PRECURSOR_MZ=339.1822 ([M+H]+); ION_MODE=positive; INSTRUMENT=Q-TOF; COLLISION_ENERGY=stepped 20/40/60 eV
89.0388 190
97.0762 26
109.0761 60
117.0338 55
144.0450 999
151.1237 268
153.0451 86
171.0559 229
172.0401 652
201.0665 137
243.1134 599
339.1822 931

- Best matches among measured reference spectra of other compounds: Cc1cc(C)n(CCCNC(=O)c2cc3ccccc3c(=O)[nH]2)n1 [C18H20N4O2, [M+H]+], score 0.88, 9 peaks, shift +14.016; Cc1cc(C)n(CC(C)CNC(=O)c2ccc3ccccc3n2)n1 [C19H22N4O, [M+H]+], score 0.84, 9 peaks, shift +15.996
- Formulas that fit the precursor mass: C13H28Cl2N6 (-1.0 ppm), C19H22N4O2 (+1.9 ppm), C14H28FN2O4P (-6.4 ppm); 39 CHNOPSFCl formulas within 10 ppm
- Neutral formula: C19H22N4O2
- Exercise: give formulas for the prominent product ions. 243.1134 C14H15N2O2+; 201.0665 C11H9N2O2+; 172.0401 C10H6NO2+; 171.0559 C10H7N2O+; 153.0451 C10H5N2+; 151.1237 C9H15N2+; 144.0450 C9H6NO+; 109.0761 C6H9N2+
- Annotation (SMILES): C(=O)(NCC(C)Cn1nc(C)cc1C)c1cc2ccccc2c(=O)[nH]1
